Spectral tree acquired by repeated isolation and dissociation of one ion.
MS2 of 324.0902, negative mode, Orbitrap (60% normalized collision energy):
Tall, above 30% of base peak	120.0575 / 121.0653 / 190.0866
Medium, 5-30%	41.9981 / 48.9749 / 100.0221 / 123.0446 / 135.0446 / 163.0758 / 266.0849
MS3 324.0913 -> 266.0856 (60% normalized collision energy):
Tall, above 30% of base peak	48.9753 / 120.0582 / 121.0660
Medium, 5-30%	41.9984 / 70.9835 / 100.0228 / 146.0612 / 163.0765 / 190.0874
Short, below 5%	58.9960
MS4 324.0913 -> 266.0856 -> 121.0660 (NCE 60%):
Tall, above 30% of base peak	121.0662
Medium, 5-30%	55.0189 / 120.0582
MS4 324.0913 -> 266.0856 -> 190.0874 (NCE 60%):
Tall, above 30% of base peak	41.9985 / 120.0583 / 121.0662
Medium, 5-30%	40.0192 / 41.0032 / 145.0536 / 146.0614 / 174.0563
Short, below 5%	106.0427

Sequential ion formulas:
C15H18NO5S- -(C2H2O2)-> C13H16NO3S- -(C5H7NO2S)-> C8H9O-
C15H18NO5S- -(C2H2O2)-> C13H16NO3S- -(C2H4OS)-> C11H12NO2-
Q: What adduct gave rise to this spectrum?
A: [M-H]-
Q: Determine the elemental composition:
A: C15H19NO5S
Q: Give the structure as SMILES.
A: Cc1cc(C(=O)N2CC[S+]([O-])CC2)cc(C)c1OCC(=O)O
